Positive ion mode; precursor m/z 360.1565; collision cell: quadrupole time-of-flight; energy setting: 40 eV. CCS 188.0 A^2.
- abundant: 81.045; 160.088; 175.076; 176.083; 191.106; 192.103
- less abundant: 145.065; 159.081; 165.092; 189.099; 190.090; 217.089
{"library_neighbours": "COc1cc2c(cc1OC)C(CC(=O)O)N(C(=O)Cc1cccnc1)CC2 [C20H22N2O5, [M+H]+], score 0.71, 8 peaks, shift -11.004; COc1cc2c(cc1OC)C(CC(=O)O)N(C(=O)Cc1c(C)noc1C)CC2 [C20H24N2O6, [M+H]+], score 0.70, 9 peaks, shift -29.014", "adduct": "[M+H]+", "candidate_formulas": "C11H27ClN5O4P (+0.8 ppm), C18H21N3O5 (+3.1 ppm), C18H30ClNS2 (-4.4 ppm), C19H22FN3OS (+6.9 ppm); 64 CHNOPSFCl formulas within 10 ppm", "formula": "C18H21N3O5", "smiles": "COc1cc2c(cc1OC)C(CC(=O)O)N(C(=O)Cn1cccn1)CC2"}
